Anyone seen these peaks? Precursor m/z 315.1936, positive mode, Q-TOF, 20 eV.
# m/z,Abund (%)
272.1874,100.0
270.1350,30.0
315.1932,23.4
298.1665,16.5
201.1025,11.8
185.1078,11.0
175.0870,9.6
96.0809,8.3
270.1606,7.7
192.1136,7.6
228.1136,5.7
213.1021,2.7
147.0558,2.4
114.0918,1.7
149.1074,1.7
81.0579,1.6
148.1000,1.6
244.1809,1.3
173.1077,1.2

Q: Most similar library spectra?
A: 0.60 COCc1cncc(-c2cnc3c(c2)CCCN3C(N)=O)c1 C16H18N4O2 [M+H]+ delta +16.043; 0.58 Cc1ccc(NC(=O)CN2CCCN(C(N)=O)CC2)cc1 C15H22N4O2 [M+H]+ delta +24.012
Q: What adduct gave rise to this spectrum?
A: [M+H]+
Q: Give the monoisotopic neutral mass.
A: 314.1855
Q: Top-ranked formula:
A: C16H22N6O
Q: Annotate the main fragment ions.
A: 298.1665 C16H20N5O+, 272.1874 C15H22N5+, 270.1350 C14H16N5O+
Q: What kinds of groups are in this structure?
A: aniline nitrogen, urea, benzene ring
Q: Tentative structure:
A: n1(C(C)C)cc(CNc2ccc3c(c2)N(C(N)=O)CCC3)nn1
